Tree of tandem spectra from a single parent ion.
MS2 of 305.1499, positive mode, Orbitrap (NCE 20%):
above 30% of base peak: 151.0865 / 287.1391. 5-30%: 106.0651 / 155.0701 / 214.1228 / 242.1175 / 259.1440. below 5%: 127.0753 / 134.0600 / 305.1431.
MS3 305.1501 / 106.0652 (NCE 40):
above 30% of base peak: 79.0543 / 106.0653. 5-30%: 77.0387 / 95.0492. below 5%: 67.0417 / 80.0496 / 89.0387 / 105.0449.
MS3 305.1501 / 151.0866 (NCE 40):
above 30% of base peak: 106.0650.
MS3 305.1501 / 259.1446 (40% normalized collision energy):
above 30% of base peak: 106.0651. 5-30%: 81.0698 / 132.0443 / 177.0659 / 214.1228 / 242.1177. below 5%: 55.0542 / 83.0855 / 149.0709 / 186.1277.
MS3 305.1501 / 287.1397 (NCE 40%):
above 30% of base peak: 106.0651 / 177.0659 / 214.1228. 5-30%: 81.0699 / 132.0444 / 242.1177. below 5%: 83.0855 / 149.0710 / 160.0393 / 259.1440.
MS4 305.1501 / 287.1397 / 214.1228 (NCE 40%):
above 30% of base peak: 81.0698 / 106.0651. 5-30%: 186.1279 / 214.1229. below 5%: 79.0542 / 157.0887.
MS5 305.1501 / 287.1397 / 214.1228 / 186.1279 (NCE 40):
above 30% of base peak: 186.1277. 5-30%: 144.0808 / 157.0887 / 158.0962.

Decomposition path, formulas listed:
C16H21N2O4+, minus C9H13NO4 gives C7H8N+
C16H21N2O4+, minus C8H10O3 gives C8H11N2O+
C16H21N2O4+, minus CH2O2 gives C15H19N2O2+
C16H21N2O4+, minus H2O gives C16H19N2O3+, minus C2H3NO2 gives C14H16NO+, minus CO gives C13H16N+
Q: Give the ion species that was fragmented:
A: [M+H]+
Q: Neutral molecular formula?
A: C16H20N2O4
Q: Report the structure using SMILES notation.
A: NC(=O)Cc1ccc(NC(=O)C2CCCC(C(=O)O)C2)cc1
